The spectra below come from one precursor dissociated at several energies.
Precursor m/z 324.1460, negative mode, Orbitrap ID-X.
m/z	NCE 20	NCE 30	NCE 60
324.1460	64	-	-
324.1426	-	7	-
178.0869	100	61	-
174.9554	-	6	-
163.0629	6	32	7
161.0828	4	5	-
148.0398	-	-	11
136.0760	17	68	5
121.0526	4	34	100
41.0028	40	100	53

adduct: [M-H]-
formula: C17H19N5O2
smiles: COc1ccc(NC(=O)CCNc2cnc3cnccn23)c(C)c1
name: 3-({IMIDAZO[1,2-A]PYRAZIN-3-YL}AMINO)-N-(4-METHOXY-2-METHYLPHENYL)PROPANAMIDE
